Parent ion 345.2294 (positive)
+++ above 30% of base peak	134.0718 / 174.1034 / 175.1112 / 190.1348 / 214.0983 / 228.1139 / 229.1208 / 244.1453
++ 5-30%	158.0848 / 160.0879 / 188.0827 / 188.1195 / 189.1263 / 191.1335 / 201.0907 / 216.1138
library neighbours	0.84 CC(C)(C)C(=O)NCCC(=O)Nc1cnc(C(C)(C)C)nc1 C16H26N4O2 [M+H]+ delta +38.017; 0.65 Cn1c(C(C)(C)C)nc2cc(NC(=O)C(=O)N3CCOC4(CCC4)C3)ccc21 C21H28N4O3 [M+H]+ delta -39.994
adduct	[M+H]+
candidate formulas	C19H28N4O2 (+2.6 ppm), C9H29FN10OS (-2.7 ppm), C16H32ClF3N2 (+4.4 ppm), C14H29ClN8 (+5.1 ppm), C24H28N2 (-9.1 ppm); 22 CHNOPSFCl formulas within 10 ppm
formula	C19H28N4O2
smiles	CC(C)(C)C(=O)NCCC(=O)Nc1ccc2[nH]c(C(C)(C)C)nc2c1
instrument	Bruker timsTOF Pro 2
collision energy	60 eV
ccs	199.7
